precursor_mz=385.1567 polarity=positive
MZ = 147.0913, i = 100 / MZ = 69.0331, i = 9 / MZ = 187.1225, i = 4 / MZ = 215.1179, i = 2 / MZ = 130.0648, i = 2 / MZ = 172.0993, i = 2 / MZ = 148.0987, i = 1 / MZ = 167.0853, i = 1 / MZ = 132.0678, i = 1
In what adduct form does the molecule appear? [M+H]+
Which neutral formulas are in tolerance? C15H27Cl2FN4O2 (-0.2 ppm), C14H29N2O6PS (+2.7 ppm), C18H26Cl2N4O (+2.8 ppm), C13H20N8O6 (-3.0 ppm), C21H24N2O3S (-3.5 ppm); 57 CHNOPSFCl formulas within 5 ppm
Neutral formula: C21H24N2O3S
Fragment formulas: 187.1225 C12H15N2+, 147.0913 C9H11N2+, 69.0331 C4H5O+
Which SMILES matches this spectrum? Cc1ccc(S(=O)(=O)Nc2ccc3c(c2)CCCN3C(=O)C2CC2)cc1C
Instrument: Orbitrap ID-X
CE: NCE 60%
